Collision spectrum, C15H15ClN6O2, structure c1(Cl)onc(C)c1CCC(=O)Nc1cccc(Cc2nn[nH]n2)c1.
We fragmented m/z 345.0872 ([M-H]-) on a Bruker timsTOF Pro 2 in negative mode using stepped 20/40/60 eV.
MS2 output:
# BIG PEAKS, > 30 %
345.087 [C15H14ClN6O2-]
# MID-SIZE PEAKS, 5–30 %
118.066 [C8H8N-], 200.059, 212.084, 240.090, 255.100, 309.110 [C15H13N6O2-]
# SMALL PEAKS, ≤ 5 %
108.046 [C6H6NO-], 119.051 [C8H7O-], 157.040, 170.060, 225.066
